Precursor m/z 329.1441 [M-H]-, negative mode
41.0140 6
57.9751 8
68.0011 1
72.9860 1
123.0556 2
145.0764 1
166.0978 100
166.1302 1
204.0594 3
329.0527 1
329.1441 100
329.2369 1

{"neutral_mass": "330.1514", "candidate_formulas": "C17H22N4OS (-0.2 ppm), C15H24FN2O3P (+1.6 ppm), C12H25F2N2O4P (-1.9 ppm), C14H20F2N4O3 (+3.1 ppm); 23 CHNOPSFCl formulas within 5 ppm", "formula": "C17H22N4OS", "groups": "amide; secondary amine; benzene ring; pyrrolidine", "smiles": "C1CC(CCC(=O)Nc2nnc(-c3cc(C)cc(C)c3)s2)CN1", "instrument": "Orbitrap ID-X", "collision_energy": "NCE 20/45/60 merged"}
